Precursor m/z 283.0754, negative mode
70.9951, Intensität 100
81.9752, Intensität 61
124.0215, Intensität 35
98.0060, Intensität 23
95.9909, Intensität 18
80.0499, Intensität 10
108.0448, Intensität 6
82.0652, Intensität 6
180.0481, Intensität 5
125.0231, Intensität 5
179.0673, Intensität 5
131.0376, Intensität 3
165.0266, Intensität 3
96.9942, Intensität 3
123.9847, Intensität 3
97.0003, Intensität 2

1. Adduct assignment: [M-H]-
2. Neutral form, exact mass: 284.0831
3. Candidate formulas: C11H18ClFO5 (0.0 ppm), C12H16N2O4S (-1.4 ppm), C9H14F2N2O6 (+2.4 ppm), C8H9F5N6 (+6.3 ppm), C8H15F2N4O3P (-8.1 ppm); 41 CHNOPSFCl formulas within 10 ppm
4. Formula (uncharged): C12H16N2O4S
5. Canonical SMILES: COCC1(C(=O)O)CCCN1C(=O)c1scnc1C
6. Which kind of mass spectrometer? Bruker timsTOF Pro 2
7. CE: 60 eV
8. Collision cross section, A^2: 170.7
